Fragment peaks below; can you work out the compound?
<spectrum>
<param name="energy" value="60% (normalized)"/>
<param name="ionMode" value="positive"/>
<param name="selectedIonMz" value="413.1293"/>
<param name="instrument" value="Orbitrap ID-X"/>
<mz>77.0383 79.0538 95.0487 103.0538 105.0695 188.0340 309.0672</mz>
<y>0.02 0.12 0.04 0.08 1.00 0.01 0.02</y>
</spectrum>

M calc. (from [M+H]+): 413.1293 - 1.0073 = 412.1220 Da
Filtering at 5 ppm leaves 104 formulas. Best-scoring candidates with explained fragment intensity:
C15H15F3N8O3 +0.2 ppm, 100%
C25H17FN2O3 -0.7 ppm, 100%
C19H25ClN2O4S -0.8 ppm, 100%
C16H19F2N6O3P -1.0 ppm, 100%
Peak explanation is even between C25H17FN2O3 and C15H15F3N8O3. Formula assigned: C25H17FN2O3 (-0.7 ppm, RDBE 18).
Top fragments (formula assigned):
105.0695 C8H9+, loss of C17H9FN2O3
103.0538 C8H7+, loss of C17H11FN2O3
79.0538 C6H7+, loss of C19H11FN2O3
Bond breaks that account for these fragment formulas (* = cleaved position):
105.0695 *CCc1ccccc1
103.0538 *CCc1ccccc1
79.0538 *c1ccccc1
Record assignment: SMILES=O=c1c2ccccc2oc2nc(-c3ccccc3F)n(CCc3ccccc3)c(=O)c12; formula=C25H17FN2O3
